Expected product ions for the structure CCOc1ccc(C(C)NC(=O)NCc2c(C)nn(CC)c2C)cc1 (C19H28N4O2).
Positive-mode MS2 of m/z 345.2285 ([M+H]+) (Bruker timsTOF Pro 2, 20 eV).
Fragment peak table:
125.108 50 C7H13N2+
137.108 42 C8H13N2+
149.097 15 C10H13O+
180.114 9 C9H14N3O+
345.229 100 C19H29N4O2+
CCS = 183.9
